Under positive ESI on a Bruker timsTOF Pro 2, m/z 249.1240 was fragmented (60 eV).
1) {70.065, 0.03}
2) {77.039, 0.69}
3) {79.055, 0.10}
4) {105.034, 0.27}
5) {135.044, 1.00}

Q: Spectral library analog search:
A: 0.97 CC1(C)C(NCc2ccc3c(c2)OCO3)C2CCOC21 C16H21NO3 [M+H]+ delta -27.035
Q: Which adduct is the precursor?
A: [M+H]+
Q: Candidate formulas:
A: C13H16N2O3 (+2.5 ppm), C11H21O4P (-4.1 ppm), C11H13FN6 (-7.5 ppm); 11 CHNOPSFCl formulas within 10 ppm
Q: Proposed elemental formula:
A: C13H16N2O3
Q: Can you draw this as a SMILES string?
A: NC1CCN(C(=O)Cc2ccc3c(c2)OCO3)C1
